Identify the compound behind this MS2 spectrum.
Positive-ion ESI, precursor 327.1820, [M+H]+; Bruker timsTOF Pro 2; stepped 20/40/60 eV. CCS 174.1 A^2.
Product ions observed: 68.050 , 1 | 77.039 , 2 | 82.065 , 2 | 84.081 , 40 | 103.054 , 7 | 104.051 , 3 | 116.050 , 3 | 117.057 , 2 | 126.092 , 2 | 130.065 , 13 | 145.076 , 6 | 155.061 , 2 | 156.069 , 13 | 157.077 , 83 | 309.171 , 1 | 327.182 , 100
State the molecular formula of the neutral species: C18H22N4O2. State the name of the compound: 1-acetyl-3-methyl-N-[(1-phenyl-1H-imidazol-2-yl)methyl]pyrrolidine-3-carboxamide. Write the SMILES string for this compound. CC(=O)N1CCC(C)(C(=O)NCc2nccn2-c2ccccc2)C1.
